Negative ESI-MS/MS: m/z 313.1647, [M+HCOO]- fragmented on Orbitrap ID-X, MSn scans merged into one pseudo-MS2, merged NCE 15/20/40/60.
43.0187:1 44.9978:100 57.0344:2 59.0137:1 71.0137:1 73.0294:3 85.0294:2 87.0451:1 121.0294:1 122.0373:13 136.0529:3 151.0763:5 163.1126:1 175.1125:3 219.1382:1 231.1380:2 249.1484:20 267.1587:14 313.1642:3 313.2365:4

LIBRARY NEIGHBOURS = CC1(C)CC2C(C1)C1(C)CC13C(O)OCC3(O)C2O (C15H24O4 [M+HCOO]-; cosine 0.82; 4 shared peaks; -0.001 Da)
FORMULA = C15H24O4
CLASS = Oxepanes
SMILES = C=C(C)C1CC(O)C(C)C12CC(O)C1(C)OC1C2O
